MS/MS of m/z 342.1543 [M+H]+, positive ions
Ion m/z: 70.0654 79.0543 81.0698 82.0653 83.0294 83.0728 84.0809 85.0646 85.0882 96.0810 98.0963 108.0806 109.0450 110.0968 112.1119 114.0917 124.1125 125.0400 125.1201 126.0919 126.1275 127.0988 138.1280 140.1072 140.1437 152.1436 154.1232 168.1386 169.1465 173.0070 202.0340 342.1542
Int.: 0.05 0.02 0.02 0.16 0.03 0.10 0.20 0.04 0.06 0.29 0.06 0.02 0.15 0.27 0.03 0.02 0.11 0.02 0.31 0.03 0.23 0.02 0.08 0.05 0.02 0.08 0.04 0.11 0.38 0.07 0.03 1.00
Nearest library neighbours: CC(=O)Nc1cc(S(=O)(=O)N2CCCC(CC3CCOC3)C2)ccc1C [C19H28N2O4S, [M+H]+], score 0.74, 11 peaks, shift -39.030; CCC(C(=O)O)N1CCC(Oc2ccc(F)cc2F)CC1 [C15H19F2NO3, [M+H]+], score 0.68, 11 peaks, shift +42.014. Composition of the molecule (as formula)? C17H24FNO3S. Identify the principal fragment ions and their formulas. 169.1465 C10H19NO+, 125.1201 C8H15N+, 96.0810 C6H10N+. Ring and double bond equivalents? 6. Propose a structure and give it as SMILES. Cc1cccc(S(=O)(=O)N2CCC(C3CCCOC3)CC2)c1F. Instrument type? Bruker timsTOF Pro 2. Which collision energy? 20/40/60 eV combined. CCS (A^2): 177.2.
